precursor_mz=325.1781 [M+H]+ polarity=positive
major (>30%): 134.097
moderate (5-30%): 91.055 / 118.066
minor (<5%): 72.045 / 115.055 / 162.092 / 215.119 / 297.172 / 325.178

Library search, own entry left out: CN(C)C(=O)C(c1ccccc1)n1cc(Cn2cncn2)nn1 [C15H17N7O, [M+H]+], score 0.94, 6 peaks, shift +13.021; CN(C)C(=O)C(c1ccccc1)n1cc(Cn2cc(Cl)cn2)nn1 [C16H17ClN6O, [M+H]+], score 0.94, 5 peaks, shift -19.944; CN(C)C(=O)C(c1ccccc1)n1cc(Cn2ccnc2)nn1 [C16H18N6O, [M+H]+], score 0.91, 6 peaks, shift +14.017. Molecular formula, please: C17H20N6O. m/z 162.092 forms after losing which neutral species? C7H9N5. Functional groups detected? amide, benzene ring, pyrazole. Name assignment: N,N-dimethyl-2-{4-[(4-methyl-1H-pyrazol-1-yl)methyl]-1H-1,2,3-triazol-1-yl}-2-phenylacetamide. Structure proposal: Cc1cnn(Cc2cn(C(C(=O)N(C)C)c3ccccc3)nn2)c1. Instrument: Bruker timsTOF Pro 2. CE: stepped 20/40/60 eV. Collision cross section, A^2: 180.6.
